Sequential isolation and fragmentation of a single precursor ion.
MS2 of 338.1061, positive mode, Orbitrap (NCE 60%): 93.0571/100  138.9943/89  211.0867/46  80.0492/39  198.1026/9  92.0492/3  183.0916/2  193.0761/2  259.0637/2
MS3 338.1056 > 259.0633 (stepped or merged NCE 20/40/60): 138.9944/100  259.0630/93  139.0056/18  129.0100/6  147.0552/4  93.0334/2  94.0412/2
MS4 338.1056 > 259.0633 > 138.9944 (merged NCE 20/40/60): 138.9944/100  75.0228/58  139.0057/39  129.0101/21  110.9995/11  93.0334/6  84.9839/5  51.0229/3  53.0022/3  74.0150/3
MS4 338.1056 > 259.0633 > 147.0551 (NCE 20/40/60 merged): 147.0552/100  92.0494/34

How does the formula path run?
C19H17ClN3O+ -(C5H5N)-> C14H12ClN2O+ -(C7H8N2)-> C7H4ClO+
C19H17ClN3O+ -(C5H5N)-> C14H12ClN2O+ -(C6H5Cl)-> C8H7N2O+
1. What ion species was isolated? [M+H]+
2. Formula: C19H16ClN3O
3. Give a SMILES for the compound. O=C(Nc1cccc(NCc2ccncc2)c1)c1ccccc1Cl
